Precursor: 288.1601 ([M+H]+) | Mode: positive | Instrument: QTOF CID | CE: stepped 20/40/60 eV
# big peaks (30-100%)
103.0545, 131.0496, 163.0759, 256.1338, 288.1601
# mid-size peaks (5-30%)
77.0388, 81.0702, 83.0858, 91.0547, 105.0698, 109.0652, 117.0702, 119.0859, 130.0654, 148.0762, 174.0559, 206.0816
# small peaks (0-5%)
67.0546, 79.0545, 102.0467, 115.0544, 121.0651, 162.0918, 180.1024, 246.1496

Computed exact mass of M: 287.1521. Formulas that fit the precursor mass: C12H24F3NOS (-0.9 ppm), C14H22FNO4 (-1.6 ppm), C8H23FN5O3P (+2.0 ppm), C17H21NO3 (+2.4 ppm), C11H22N5O2P (+6.0 ppm); 16 CHNOPSFCl formulas within 10 ppm. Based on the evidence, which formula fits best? C17H21NO3. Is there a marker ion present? 91.0547 = benzyl/tropylium; 77.0388 = phenyl. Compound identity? methyl 4-{2-[2-(cyclopent-2-en-1-yl)acetamido]ethyl}benzoate. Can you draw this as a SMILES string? COC(=O)c1ccc(CCNC(=O)CC2C=CCC2)cc1.
